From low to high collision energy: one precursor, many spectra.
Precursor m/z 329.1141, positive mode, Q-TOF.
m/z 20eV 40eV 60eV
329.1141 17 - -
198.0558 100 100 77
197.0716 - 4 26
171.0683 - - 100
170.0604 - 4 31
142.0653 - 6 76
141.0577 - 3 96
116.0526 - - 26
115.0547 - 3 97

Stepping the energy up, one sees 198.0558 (C12H8NO2+) lose its lead to 171.0683 (C11H9NO+).
Question: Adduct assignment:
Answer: [M+H]+
Question: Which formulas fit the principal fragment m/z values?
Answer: 198.0558 C12H8NO2+, 197.0716 C12H9N2O+, 171.0683 C11H9NO+, 170.0604 C11H8NO+, 142.0653 C10H8N+, 141.0577 C10H7N+
Question: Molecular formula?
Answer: C17H16N2O5
Question: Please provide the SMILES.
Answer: O=C(O)C1CN(C(=O)c2ccc(Oc3cccnc3)cc2)CCO1
